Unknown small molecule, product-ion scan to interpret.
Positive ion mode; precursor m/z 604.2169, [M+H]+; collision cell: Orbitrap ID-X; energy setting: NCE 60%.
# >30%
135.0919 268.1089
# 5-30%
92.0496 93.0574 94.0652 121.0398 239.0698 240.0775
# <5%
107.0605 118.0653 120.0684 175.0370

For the [M+H]+ case the neutral comes to 604.2169 - 1.0073 = 603.2096 Da.
Mass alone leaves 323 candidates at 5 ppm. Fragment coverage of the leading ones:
C28H34ClN5O8 +0.1 ppm, 100%
C25H37N3O12S -0.3 ppm, 100%
C32H28F3N5O4 +0.5 ppm, 100%
Fragment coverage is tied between C32H28F3N5O4 and C28H34ClN5O8; the assignment is C32H28F3N5O4 (+0.5 ppm, RDBE 20).
Consistent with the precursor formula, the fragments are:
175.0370 C8H6F3O+, loss of C24H23N5O3
135.0919 C8H11N2+, loss of C24H18F3N3O4
107.0605 C6H7N2+, loss of C26H22F3N3O4
94.0652 C6H8N+, loss of C26H21F3N4O4
92.0496 C6H6N+, loss of C26H23F3N4O4
Bond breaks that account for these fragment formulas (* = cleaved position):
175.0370 *Cc1ccc(OC(F)(F)F)cc1
135.0919 *C(C)N(*)Cc1cccnc1
107.0605 *N(*)Cc1cccnc1
94.0652 *Cc1cccnc1
The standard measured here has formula C32H28F3N5O4 and structure CCOc1ccc(-n2c(C(C)N(Cc3cccnc3)C(=O)Cc3ccc(OC(F)(F)F)cc3)nc3ncccc3c2=O)cc1.
Exact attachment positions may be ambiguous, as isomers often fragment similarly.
